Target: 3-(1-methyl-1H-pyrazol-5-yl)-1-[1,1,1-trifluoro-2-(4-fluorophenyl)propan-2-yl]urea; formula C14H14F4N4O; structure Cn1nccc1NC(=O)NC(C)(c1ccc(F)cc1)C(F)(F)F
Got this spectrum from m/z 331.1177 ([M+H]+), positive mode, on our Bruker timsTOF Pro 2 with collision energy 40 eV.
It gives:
strong (>30%): 98.0714 [C4H8N3+] 124.0509 [C5H6N3O+]
medium (5-30%): 81.0448 [C4H5N2+] 83.0478
weak (<5%): 96.0557 [C4H6N3+]
CCS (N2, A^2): 167.0
